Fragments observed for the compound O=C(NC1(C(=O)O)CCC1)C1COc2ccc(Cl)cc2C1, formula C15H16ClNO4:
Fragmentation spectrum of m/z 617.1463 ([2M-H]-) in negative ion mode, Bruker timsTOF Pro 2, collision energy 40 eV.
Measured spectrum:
- +++, > 30 %: 308.069
- ++, 5–30 %: 114.056
- +, ≤ 5 %: 264.079
Ion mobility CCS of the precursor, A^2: 244.7
